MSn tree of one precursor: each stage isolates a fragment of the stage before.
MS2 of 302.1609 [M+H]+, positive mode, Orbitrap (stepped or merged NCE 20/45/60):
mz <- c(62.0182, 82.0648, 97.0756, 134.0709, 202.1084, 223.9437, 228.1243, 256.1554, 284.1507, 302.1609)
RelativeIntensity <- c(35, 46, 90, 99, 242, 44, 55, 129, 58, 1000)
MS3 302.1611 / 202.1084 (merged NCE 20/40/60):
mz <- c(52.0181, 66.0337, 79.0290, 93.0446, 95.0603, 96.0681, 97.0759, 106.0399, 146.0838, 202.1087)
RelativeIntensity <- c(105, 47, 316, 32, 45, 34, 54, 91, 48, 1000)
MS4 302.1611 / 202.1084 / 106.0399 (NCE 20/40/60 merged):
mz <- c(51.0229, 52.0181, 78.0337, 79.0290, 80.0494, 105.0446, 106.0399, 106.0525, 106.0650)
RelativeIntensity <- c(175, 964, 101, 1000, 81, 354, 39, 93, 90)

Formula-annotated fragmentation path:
C15H20N5O2+, minus C5H8O2 gives C10H12N5+, minus C5H8N2 gives C5H4N3+
{"formula": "C15H19N5O2", "smiles": "Cc1cc(C)n(-c2ccc(N3CCCC(C(=O)O)C3)nn2)n1"}
